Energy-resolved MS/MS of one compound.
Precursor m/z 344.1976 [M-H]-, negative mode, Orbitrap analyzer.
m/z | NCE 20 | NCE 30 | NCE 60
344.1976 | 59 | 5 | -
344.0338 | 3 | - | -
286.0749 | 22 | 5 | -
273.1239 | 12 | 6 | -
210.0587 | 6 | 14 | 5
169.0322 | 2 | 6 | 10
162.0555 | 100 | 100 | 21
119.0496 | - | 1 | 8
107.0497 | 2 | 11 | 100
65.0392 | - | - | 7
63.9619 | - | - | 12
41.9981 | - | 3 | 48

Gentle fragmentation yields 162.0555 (C9H8NO2-) as the main ion, while stronger fragmentation makes 107.0497 (C7H7O-) the main ion.
Formula: C19H27N3O3
Smiles: O=C(NCCc1cccc(O)c1)N1CCC(C(=O)N2CCCC2)CC1
